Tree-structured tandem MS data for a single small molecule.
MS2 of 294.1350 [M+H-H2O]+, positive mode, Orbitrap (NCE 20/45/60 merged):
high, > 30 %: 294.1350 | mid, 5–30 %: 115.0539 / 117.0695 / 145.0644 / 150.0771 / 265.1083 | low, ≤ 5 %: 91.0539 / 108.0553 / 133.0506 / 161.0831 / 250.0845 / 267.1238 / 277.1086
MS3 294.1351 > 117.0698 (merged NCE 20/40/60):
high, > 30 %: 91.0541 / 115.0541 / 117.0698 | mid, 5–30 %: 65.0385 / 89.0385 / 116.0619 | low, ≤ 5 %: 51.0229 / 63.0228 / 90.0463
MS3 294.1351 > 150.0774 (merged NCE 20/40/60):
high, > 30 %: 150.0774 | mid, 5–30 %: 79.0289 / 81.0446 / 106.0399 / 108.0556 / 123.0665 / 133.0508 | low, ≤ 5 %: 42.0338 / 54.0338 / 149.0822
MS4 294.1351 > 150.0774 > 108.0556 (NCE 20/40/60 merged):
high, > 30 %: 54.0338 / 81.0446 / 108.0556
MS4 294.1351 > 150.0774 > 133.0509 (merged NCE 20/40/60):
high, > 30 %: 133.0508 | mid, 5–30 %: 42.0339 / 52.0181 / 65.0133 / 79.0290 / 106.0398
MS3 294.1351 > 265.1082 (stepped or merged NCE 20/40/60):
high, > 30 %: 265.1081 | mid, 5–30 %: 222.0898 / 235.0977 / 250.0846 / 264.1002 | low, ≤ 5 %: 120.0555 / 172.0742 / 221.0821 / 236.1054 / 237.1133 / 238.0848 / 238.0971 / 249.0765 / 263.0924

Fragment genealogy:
C16H16N5O+ -(C7H7N5O)-> C9H9+
C16H16N5O+ -(C10H8O)-> C6H8N5+ -(CH2N2)-> C5H6N3+
C16H16N5O+ -(C10H8O)-> C6H8N5+ -(H3N)-> C6H5N4+
C16H16N5O+ -(CH3N)-> C15H13N4O+
{"formula": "C16H17N5O2", "smiles": "Cn1cnc2c(NCC(O)c3ccc4c(c3)CCO4)ncnc21"}
